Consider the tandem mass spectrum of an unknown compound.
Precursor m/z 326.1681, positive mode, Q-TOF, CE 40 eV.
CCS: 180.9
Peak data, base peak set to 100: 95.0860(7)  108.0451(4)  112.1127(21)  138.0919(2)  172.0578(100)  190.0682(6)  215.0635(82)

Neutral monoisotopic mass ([M+H]+): 326.1681 - 1.0073 = 325.1608 Da
Filtering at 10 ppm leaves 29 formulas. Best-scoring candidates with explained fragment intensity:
C9H21F2N9S -0.1 ppm, 100%
C11H19N9O3 -0.8 ppm, 100%
C16H21F2N3O2 +2.0 ppm, 100%
C11H19N9O3 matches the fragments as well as C16H21F2N3O2; still, the formula is C16H21F2N3O2 (+2.0 ppm, RDBE 7).
Explained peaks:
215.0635 C9H9F2N2O2+, loss of C7H13N
172.0578 C8H8F2NO+, loss of C8H14N2O
112.1127 C7H14N+, loss of C9H8F2N2O2
95.0860 C7H11+, loss of C9H11F2N3O2
Structural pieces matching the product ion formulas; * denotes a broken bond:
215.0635 *C(=O)NCc1cc(OCC(F)F)ccn1
172.0578 *Cc1cc(OCC(F)F)ccn1
112.1127 *N1CC2CCCC2C1
95.0860 *CC1CCCC1C*
The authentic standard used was (3aR,6aS)-N-{[4-(2,2-difluoroethoxy)pyridin-2-yl]methyl}-octahydrocyclopenta[c]pyrrole-2-carboxamide, C16H21F2N3O2, SMILES O=C(NCc1cc(OCC(F)F)ccn1)N1CC2CCCC2C1.
